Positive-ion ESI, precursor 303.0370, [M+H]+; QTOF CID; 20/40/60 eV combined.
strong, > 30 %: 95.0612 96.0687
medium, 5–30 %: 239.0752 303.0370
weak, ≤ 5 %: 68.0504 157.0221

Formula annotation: C12H12ClFN2O2S. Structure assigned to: 5-{[(2-chloro-6-fluorophenyl)methanesulfonyl]methyl}-1-methyl-1H-pyrazole. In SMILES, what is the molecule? Cn1nccc1CS(=O)(=O)Cc1c(F)cccc1Cl.
